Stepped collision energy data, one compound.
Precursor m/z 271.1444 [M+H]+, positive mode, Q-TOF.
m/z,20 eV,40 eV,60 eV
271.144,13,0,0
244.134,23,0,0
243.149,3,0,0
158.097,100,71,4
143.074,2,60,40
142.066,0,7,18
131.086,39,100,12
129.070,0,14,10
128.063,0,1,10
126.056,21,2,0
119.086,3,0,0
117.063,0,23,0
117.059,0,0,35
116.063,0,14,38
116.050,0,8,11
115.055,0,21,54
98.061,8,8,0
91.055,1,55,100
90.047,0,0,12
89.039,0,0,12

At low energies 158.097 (C11H12N+) dominates the spectrum; 91.055 (C7H7+) does so at high energies.
- Candidate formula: C16H18N2O2
- Top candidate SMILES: c1(CN2C(=O)CC(C)C2=O)ccccc1C(C)(C)C#N
